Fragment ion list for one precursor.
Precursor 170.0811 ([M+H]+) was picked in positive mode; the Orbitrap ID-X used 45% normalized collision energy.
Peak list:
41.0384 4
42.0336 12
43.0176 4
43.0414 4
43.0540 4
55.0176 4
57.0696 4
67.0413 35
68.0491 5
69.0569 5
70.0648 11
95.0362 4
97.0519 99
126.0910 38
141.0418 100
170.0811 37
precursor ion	C8H12NO3+
fragments	141.0418 C6H7NO3+; 126.0910 C7H12NO+; 97.0519 C5H7NO+; 70.0648 C4H8N+; 67.0413 C4H5N+
neutral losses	CO2 (carbon dioxide) to 126.0910
formula	C8H11NO3
rdbe	4
smiles	CCCc1nc(C)c(C(=O)O)o1
name	4-methyl-2-propyl-1,3-oxazole-5-carboxylic acid
